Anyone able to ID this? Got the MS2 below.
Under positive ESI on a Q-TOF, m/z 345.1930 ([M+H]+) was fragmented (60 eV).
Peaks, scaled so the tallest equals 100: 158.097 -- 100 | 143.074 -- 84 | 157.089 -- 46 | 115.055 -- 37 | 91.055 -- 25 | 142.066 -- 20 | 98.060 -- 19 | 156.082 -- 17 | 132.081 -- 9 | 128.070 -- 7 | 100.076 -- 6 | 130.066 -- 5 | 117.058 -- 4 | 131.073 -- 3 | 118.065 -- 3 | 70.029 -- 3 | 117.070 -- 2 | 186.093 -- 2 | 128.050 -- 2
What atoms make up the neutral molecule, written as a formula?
C18H24N4O3
Identify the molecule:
1-[3-(methoxymethyl)morpholin-4-yl]-2-[5-methyl-1-(4-methylphenyl)-1H-1,2,3-triazol-4-yl]ethan-1-one
Canonical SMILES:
COCC1COCCN1C(=O)Cc1nnn(-c2ccc(C)cc2)c1C
